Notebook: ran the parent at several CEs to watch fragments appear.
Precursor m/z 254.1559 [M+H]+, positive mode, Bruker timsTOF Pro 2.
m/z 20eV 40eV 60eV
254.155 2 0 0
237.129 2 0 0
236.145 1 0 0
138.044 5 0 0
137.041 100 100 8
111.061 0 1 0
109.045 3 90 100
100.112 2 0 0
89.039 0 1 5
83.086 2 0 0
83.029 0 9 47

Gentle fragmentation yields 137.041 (C8H6FO+) as the main ion, while stronger fragmentation makes 109.045 (C7H6F+) the main ion.
{"fragments": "137.041 C8H6FO+; 109.045 C7H6F+", "formula": "C14H20FNO2", "smiles": "Cc1cc(F)ccc1C(=O)NC(CO)CC(C)C"}
